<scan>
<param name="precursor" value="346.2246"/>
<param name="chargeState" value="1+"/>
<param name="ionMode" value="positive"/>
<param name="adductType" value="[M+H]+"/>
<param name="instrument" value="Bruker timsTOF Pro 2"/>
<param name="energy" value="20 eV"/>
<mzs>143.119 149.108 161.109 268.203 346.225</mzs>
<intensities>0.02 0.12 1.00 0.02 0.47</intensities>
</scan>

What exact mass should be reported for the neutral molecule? 345.2165. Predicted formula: C18H27N5O2. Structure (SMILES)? CC(=O)N1CCC(NC(=O)NCc2ccc(N3CCCC3)nc2)CC1.
